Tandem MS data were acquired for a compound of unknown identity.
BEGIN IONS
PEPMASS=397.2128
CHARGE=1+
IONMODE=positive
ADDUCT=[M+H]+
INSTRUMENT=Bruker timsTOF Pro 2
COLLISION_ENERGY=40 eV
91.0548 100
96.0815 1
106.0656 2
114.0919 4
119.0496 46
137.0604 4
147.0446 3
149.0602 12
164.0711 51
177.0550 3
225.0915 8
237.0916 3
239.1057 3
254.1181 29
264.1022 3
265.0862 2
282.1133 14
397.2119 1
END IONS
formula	C23H28N2O4
smiles	CC1CN(Cc2ccc(C(=O)NCc3ccc4c(c3)OCCO4)cc2)CC(C)O1
